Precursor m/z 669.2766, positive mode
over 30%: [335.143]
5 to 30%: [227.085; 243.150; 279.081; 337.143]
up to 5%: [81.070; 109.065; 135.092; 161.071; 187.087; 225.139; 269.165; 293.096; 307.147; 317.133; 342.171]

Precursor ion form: [2M+H]+. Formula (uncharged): C17H22N2O3S. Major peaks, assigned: 307.147 C16H23N2O2S+; 243.150 C15H19N2O+; 187.087 C11H11N2O+. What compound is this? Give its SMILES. C=C1CC(C)(C(=O)Nc2ccc(C)c(N3CCCS3(=O)=O)c2)C1. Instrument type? Bruker timsTOF Pro 2. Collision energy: 20/40/60 eV combined. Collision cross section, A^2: 239.2.
